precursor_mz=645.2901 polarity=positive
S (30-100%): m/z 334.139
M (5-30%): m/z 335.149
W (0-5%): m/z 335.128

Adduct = [2M+Na]+
Formula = C15H17N7O
Fragments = 334.139 C15H17N7NaO+
Name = 6-{[(2S,3R)-2-(1,5-dimethyl-1H-pyrazol-4-yl)-1-methyl-5-oxopyrrolidin-3-yl]amino}pyridazine-3-carbonitrile
Smiles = Cc1c(C2C(Nc3ccc(C#N)nn3)CC(=O)N2C)cnn1C
Instrument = Bruker timsTOF Pro 2
Collision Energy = 40 eV
Ccs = 256.6
